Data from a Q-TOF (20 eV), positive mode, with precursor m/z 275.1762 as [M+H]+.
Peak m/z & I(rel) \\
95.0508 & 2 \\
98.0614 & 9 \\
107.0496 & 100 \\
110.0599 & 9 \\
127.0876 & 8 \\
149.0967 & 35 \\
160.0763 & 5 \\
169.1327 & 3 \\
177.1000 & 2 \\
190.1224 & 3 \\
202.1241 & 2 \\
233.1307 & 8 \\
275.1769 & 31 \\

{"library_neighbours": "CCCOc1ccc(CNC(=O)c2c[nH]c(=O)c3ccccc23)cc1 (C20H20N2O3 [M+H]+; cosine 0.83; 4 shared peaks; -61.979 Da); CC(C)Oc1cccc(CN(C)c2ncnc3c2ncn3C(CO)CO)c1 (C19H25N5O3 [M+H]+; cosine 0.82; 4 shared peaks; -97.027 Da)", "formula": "C16H22N2O2", "fragments": "149.0967 C10H13O+; 127.0876 C6H11N2O+; 110.0599 C6H8NO+; 107.0496 C7H7O+; 98.0614 C5H8NO+", "groups": "secondary amine; benzene ring", "smiles": "CCc1ncc(CNCc2ccc(OC(C)C)cc2)o1"}
